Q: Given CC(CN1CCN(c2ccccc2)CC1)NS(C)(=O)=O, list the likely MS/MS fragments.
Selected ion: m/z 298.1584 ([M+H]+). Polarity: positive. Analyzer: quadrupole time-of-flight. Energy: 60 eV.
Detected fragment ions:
             M/Z    INTENSITY [%]            label
         173.107               10        C11H13N2+
         160.100               22        C10H12N2+
         159.091               13        C10H11N2+
         145.077               21          C9H9N2+
         144.081               11         C10H10N+
         132.081               33          C9H10N+
         131.073                7           C9H9N+
         131.060                8          C8H7N2+
         130.065               13           C9H8N+
         120.081               81          C8H10N+
         118.066               32           C8H8N+
         117.058               17           C8H7N+
         106.066               16           C7H8N+
         104.050               88           C7H6N+
         103.054               10            C8H7+
          98.097                7          C6H12N+
          93.058                8           C6H7N+
          91.054               23            C7H7+
          77.039              100            C6H5+
          70.065               14           C4H8N+
CCS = 167.8
